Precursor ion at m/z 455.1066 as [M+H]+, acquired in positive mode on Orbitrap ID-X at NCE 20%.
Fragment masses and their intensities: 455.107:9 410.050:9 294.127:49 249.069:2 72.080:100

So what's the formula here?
C20H24Cl2N4O2S
Key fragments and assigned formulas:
410.050 C18H18Cl2N3O2S+, 294.127 C14H20N3O2S+, 72.080 C4H10N+
Rings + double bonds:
10
Propose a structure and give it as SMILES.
C1CCc2c(c(SCC(=O)Nc3ccc(Cl)c(Cl)c3)nc(=O)n2CCN(C)C)C1
